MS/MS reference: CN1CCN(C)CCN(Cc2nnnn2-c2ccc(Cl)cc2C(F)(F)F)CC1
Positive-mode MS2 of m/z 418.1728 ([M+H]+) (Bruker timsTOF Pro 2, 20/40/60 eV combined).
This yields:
above 30% of base peak: 170.1657 [C9H20N3+], 418.1736 [C17H24ClF3N7+]
5-30%: 70.0651, 72.0809, 82.0651, 84.0808, 98.0840, 99.0920, 113.1078, 127.1233 [C7H15N2+]
below 5%: 85.0759, 97.0768
CCS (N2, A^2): 189.7
